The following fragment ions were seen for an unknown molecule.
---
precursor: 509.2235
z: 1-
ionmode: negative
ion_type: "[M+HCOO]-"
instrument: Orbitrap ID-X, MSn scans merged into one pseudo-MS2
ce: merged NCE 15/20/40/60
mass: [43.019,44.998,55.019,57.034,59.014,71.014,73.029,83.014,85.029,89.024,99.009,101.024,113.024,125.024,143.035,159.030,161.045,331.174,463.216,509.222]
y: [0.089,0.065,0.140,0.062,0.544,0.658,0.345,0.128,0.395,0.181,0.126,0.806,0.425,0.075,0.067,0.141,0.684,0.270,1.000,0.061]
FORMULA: C21H36O11
SMILES: C1(O)C(O)C(COC2OCC(O)(CO)C2O)OC(OC2CC3C(O)CC2(C)C3(C)C)C1O
